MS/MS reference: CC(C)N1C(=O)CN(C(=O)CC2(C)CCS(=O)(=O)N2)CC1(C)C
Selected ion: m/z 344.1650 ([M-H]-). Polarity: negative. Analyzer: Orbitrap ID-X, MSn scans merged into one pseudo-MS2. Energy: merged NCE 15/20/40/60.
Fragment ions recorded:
40.019 → 7 "C2H2N-"
41.003 → 11 "C2HO-"
52.019 → 5 "C3H2N-"
63.962 → 100 "O2S-"
68.050 → 47 "C4H6N-"
126.092 → 10 "C7H12NO-"
132.012 → 64 "C4H6NO2S-"
169.135 → 29 "C9H17N2O-"
211.145 → 38 "C11H19N2O2-"
344.165 → 5 "C15H26N3O4S-"
